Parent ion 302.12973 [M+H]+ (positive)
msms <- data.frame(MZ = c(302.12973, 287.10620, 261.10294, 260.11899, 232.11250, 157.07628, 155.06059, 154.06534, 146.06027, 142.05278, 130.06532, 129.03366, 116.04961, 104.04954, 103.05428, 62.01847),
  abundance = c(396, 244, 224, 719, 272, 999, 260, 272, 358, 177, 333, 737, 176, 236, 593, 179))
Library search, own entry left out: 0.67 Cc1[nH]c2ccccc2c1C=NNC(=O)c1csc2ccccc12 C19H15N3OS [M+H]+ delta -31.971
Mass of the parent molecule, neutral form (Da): 301.1215
Write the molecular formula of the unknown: C19H15N3O
Identify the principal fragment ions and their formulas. 287.10620 C18H13N3O+, 260.11899 C17H14N3+
Can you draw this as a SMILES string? Cc1[nH]n2c(=O)cc(-c3ccccc3)nc2c1-c1ccccc1
Instrument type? Orbitrap ID-X
Collision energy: NCE 60%
